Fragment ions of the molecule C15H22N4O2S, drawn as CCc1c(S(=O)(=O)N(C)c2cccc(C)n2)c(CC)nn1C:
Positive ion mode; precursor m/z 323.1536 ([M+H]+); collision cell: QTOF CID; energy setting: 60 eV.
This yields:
# +++ (over 30%)
93.0577 [C6H7N+]; 94.0653 [C6H8N+]; 121.0764 [C7H9N2+]
# ++ (5 to 30%)
92.0498 [C6H6N+]; 109.0765 [C6H9N2+]; 70.0652; 80.0494 [C5H6N+]; 137.1076 [C8H13N2+]
# + (up to 5%)
66.0463; 65.0386; 107.0607 [C6H7N2+]; 123.0908 [C7H11N2+]; 82.0651; 81.0568; 78.0340 [C5H4N+]; 67.0417
CCS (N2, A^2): 171.2
